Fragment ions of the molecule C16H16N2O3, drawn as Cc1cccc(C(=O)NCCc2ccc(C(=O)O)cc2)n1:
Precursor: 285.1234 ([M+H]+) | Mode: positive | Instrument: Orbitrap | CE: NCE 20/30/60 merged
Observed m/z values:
# m/z  Relative intensity  label
65.0383  25
79.0539  14  C6H7+
92.0491  45  C6H6N+
95.0488  7  C6H7O+
103.0539  28  C8H7+
105.0695  30  C8H9+
110.0596  100
119.0488  13  C8H7O+
121.0645  2  C8H9O+
131.0488  77  C9H7O+
138.0546  26
148.0754  6  C9H10NO+
149.0593  71  C9H9O2+
267.1130  17  C16H15N2O2+
285.1237  78  C16H17N2O3+
